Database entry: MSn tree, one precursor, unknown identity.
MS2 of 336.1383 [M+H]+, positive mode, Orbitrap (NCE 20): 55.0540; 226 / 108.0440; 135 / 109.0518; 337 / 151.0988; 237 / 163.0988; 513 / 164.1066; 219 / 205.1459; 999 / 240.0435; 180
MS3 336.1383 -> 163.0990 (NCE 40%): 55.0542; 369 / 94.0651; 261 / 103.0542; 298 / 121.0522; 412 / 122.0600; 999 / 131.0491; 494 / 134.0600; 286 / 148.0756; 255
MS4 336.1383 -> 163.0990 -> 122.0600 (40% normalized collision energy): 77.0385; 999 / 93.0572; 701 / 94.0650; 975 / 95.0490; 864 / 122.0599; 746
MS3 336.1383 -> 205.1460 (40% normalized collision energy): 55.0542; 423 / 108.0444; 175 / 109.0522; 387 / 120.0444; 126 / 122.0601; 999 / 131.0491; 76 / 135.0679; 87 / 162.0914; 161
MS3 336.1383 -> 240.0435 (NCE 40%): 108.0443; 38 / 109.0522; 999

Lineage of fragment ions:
C16H22N3O3S+ -(C7H12)-> C9H10N3O3S+
Q: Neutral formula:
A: C16H21N3O3S
Q: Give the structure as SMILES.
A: CC(C)Oc1ccccc1NS(=O)(=O)c1ccnn1C1CCC1
